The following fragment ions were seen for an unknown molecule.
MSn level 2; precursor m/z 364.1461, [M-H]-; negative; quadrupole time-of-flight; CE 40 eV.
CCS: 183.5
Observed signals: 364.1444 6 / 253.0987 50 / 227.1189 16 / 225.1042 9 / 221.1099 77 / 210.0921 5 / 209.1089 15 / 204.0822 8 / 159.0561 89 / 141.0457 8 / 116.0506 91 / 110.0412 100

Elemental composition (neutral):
C21H20FN3O2
Structure, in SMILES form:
O=C(Nc1ccc(F)cc1)C1CCN(C(=O)c2cc3ccccc3[nH]2)CC1
